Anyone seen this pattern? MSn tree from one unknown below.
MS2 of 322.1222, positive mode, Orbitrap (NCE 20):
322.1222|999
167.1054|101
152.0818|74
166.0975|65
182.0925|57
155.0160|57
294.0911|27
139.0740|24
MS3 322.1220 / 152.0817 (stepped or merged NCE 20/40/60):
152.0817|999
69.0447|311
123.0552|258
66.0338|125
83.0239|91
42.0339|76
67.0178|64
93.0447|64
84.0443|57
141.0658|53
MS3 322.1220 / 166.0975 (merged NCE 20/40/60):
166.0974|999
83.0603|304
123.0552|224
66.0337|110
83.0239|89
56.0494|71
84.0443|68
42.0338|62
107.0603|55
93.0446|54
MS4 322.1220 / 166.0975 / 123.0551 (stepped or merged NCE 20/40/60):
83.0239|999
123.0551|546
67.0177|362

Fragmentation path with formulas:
C15H20N3O3S+, minus C8H10O2S gives C7H10N3O+
C15H20N3O3S+, minus C7H8O2S gives C8H12N3O+, minus C2H5N gives C6H7N2O+
Ionized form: [M+H]+
Elemental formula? C15H19N3O3S
Structure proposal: S(=O)(=O)(c1ccc(C)cc1)N(CC)c1nc(C)cc(OC)n1
